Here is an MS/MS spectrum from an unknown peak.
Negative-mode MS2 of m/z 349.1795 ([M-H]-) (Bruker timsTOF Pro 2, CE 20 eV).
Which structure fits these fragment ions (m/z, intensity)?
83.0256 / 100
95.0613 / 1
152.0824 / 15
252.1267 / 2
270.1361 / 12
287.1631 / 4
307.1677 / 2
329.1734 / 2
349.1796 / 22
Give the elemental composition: C16H23FN6O2
Please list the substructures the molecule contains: amide; tertiary amine; pyrrolidine; pyrazole
Which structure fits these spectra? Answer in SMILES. CCc1cc(C(=O)N(C)CC2CC(F)CN2Cc2noc(C)n2)[nH]n1
